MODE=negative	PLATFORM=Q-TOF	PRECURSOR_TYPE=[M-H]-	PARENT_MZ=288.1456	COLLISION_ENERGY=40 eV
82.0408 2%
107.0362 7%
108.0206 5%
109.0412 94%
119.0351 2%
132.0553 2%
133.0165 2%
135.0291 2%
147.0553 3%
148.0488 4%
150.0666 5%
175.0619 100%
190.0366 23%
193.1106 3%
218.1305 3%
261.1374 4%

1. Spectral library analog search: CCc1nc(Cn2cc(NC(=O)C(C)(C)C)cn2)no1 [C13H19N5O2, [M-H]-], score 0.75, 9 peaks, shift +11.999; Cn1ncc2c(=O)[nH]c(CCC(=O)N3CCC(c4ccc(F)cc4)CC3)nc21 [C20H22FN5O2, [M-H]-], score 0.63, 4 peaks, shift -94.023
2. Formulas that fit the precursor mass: C13H23NO6 (+1.2 ppm), C14H19N5O2 (-3.5 ppm), C14H24FNO2S (+5.9 ppm), C17H23NOS (+9.8 ppm); 14 CHNOPSFCl formulas within 10 ppm
3. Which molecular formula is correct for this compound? C14H19N5O2
4. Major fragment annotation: 261.1374 C13H17N4O2-, 190.0366 C7H4N5O2-, 175.0619 C8H7N4O-, 150.0666 C7H8N3O-, 109.0412 C5H5N2O-, 108.0206 C4H2N3O-
5. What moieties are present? amide, pyrazole
6. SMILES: CC(C)(C)C(=O)Nc1cnn(Cc2noc(C3CC3)n2)c1
